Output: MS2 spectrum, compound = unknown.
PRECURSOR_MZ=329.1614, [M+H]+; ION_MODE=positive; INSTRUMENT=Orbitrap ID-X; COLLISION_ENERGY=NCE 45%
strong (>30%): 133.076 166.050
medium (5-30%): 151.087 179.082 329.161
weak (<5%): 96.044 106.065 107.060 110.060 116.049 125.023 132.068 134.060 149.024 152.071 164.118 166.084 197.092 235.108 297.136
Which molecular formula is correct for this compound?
C17H20N4O3
Can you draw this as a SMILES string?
COc1cc(=O)n(C)cc1C(=O)N(C)C1CN(c2ccccn2)C1
